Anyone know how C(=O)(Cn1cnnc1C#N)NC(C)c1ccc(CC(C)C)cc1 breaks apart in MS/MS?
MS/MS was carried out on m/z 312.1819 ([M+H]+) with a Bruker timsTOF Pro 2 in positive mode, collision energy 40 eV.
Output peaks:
**> 30 %** 161.133, 119.086
**5–30 %** 117.071, 105.071, 91.055
**≤ 5 %** 152.057, 118.078
Ion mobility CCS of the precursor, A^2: 190.7
